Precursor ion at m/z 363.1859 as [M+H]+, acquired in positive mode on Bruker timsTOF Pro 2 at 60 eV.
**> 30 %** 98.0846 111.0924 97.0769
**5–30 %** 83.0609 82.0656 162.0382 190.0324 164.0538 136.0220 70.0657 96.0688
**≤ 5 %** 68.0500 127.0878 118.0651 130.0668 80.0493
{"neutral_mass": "362.1776", "precursor_ion": "C18H27N4O2S+", "fragments": "111.0924 C6H11N2+; 98.0846 C5H10N2+; 97.0769 C5H9N2+; 83.0609 C4H7N2+; 82.0656 C5H8N+", "formula": "C18H26N4O2S", "rdbe": "8", "groups": "amide; tertiary amine; thioether; benzene ring; piperazine", "smiles": "CN(C)C(=O)CN1CCN(CC(=O)N2CCSc3ccccc32)CC1"}
